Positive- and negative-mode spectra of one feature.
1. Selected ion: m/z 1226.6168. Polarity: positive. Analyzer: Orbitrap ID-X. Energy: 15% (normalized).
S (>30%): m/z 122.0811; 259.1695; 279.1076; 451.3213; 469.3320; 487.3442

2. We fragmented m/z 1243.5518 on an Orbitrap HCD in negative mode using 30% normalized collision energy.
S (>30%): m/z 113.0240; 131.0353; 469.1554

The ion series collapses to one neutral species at 1208.5830 from 1226.6168 as [M+NH4]+, 1208.5824 from 1243.5518 as [M+Cl]-.
Neutral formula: C57H92O27
Annotated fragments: from the [M+Cl]- precursor, 469.1554 C18H29O14-; 131.0353 C5H7O4-; 113.0240 C5H5O3-
Compound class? Terpene glycosides
What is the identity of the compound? Butyroside A
Elucidated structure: O(C(=O)C12CCC(C)(C)CC1C1=CCC3C4(C)CC(O)C(OC5OC(CO)C(O)C(O)C5O)C(C)(CO)C4C(O)CC3(C)C1(C)CC2)C1OCC(O)C(O)C1OC1OC(C)C(OC2OCC(O)C(OC3OCC(O)(CO)C3O)C2O)C(O)C1O
Occurs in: Diploknema butyracea, Argania spinosa
